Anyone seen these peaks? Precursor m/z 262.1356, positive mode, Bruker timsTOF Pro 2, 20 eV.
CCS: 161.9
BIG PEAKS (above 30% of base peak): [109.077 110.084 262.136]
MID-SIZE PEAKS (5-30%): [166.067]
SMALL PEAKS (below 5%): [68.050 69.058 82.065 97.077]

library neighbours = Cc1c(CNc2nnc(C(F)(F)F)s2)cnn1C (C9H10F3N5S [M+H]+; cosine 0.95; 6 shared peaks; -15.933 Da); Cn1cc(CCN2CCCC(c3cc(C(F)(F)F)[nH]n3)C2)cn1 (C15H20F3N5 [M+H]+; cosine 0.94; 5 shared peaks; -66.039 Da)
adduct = [M+H]+
candidate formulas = C14H16FN3O (+2.2 ppm), C14H19N3S (-6.3 ppm), C8H18F3N3O3 (-6.5 ppm), C9H19N5O2S (+9.1 ppm); 12 CHNOPSFCl formulas within 10 ppm
formula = C14H16FN3O
precursor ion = C14H17FN3O+
rdbe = 8
smiles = Cc1nn(C)cc1CN1CCOc2cc(F)ccc21
